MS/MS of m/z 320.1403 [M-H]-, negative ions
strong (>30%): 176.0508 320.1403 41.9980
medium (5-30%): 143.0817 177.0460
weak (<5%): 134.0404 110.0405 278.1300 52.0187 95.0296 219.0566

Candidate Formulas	C13H24ClF4NO (-2.1 ppm), C14H20ClN7 (+2.2 ppm), C16H20FN3O3 (-4.0 ppm); 18 CHNOPSFCl formulas within 5 ppm
Formula	C16H20FN3O3
Precursor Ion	C16H19FN3O3-
Fragments	278.1300 C14H17FN3O2-, 143.0817 C6H11N2O2-, 134.0404 C8H5FN-, 110.0405 C6H5FN-, 41.9980 CNO-
Diagnostic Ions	41.9980 = cyanate
Smiles	O=C(NC1CC(=O)N(c2cccc(F)c2)C1)N1CCC(O)CC1
Instrument	Orbitrap ID-X
Collision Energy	merged NCE 20/30/60
